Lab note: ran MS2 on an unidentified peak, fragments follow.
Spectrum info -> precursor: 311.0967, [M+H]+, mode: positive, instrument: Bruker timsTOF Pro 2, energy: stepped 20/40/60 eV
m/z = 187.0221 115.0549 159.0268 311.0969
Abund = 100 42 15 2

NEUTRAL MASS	310.0888
PRECURSOR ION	C16H15N4OS+
FORMULA	C16H14N4OS
RDBE	12
GROUPS	amide; benzene ring; thiophene
SMILES	O=C(c1sccc1-c1ccccc1)N1CC(n2ccnn2)C1
